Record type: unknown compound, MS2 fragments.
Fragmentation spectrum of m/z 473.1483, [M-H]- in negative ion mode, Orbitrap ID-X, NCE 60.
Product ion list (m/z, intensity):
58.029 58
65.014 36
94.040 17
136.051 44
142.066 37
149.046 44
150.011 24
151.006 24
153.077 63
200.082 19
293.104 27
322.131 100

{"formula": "C25H23ClN6O2", "smiles": "O=C(CCCc1nnc2c(=O)n(-c3ccc(Cl)cc3)ccn12)NCCc1c[nH]c2ccccc12", "name": "4-[7-(4-CHLOROPHENYL)-8-OXO-7H,8H-[1,2,4]TRIAZOLO[4,3-A]PYRAZIN-3-YL]-N-[2-(1H-INDOL-3-YL)ETHYL]BUTANAMIDE"}
